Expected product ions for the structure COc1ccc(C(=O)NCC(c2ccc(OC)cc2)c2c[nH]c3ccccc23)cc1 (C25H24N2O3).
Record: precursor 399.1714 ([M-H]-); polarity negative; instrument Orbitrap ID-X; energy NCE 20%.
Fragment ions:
41.9980	3	CNO-
150.0549	40	C8H8NO2-
220.0753	23	C15H10NO-
236.1065	2	C16H14NO-
250.0853	3	C16H12NO2-
399.1691	100	C25H23N2O3-
